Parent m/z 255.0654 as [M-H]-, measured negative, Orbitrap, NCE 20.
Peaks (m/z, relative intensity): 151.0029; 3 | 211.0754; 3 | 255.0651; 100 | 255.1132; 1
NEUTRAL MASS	256.0736
CANDIDATE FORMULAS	C7H16N2O6S (-0.9 ppm), C10H12F4O3 (+1.6 ppm), C10H21ClOS2 (+1.7 ppm), C13H14F2OS (-2.6 ppm), C15H12O4 (-3.4 ppm); 15 CHNOPSFCl formulas within 5 ppm
FORMULA	C15H12O4
FRAGMENTS	211.0754 C14H11O2-
CLASS	Phenylpropanoids and polyketides > Linear 1,3-diarylpropanoids
SMILES	O=C(C=Cc1ccccc1)c1c(O)cc(O)cc1O
NAME	Pinocembrin chalcone
REPORTED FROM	Populus szechuanica, Populus laurifolia and others
